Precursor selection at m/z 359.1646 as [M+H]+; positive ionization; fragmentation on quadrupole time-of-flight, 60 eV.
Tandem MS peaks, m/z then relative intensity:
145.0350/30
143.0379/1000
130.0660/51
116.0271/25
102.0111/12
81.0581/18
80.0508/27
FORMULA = C19H23ClN4O
SMILES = Cc1c(Cl)c(CN2Cc3ccccc3CC2C(=O)NC2CC2)nn1C
